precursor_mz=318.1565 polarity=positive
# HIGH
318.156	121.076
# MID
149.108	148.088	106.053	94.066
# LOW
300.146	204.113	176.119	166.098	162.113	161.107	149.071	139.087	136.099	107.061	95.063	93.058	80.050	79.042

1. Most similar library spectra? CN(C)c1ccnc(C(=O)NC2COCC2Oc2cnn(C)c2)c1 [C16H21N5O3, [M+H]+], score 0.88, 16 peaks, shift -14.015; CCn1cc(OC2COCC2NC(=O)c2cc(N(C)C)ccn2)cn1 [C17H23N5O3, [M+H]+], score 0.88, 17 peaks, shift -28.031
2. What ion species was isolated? [M+H]+
3. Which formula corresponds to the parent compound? C15H19N5O3
4. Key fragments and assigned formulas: 149.108 C9H13N2+, 121.076 C7H9N2+, 106.053 C6H6N2+
5. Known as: 4-(dimethylamino)-N-[(3S,4S)-4-(1H-pyrazol-4-yloxy)oxolan-3-yl]pyridine-2-carboxamide
6. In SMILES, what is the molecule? CN(C)c1ccnc(C(=O)NC2COCC2Oc2cn[nH]c2)c1
7. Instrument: Bruker timsTOF Pro 2
8. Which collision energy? 20/40/60 eV combined
9. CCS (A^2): 174.9
